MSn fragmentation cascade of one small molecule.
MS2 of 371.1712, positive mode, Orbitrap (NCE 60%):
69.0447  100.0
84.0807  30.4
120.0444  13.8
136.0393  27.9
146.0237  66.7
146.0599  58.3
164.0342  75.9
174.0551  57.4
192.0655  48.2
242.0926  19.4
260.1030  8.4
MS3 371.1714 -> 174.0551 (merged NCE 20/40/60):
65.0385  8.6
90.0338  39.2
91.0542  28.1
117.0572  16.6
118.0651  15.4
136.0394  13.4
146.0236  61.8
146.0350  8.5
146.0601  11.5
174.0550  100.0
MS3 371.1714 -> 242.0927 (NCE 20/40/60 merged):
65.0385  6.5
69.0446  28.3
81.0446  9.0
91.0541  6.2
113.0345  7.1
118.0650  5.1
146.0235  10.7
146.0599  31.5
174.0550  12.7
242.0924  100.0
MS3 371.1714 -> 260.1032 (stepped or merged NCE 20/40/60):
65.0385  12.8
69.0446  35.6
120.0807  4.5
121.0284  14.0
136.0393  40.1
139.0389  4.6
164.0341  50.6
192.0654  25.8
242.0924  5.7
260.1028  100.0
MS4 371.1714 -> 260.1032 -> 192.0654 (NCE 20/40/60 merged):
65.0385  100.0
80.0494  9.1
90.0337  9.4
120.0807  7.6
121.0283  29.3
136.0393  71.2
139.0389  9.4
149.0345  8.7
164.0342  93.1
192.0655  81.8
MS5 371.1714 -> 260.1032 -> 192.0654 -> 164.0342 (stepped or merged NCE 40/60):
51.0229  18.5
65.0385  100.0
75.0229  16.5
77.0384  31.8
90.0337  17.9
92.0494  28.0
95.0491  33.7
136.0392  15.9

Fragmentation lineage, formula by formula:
C19H23N4O4+ -(C9H15N3O2)-> C10H8NO2+
C19H23N4O4+ -(C6H11NO2)-> C13H12N3O2+
Adduct: [M+H]+
Formula: C19H22N4O4
Smiles: O=C(CCn1ccnc1)Nc1cccc(C(=O)N2CCCCC2C(=O)O)c1
